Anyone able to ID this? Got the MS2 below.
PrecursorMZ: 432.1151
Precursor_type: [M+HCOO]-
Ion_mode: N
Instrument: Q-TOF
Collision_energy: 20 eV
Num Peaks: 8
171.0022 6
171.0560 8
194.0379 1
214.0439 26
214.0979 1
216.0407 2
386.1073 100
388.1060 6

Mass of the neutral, [M+HCOO]- basis: 432.1151 - 44.9982 = 387.1169 Da
128 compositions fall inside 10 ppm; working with C20H19ClFN3O2 (+4.9 ppm; RDBE 12).
Explaining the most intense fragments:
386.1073 C20H18ClFN3O2-, loss of formic acid from the adduct (CH2O2)
214.0439 C10H10ClFNO-, loss of C11H10N2O3
171.0560 C10H7N2O-, loss of C11H13ClFNO3
171.0022 C8H5ClFO-, loss of C13H15N3O3
For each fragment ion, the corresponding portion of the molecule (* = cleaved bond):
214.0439 *N1CCOC(c2ccc(F)c(Cl)c2)C1
171.0560 *C(=O)NC(C)c1cccc(C#N)c1
Answer: C20H19ClFN3O2, C1COC(c2ccc(F)c(Cl)c2)CN1C(=O)NC(C)c1cccc(C#N)c1
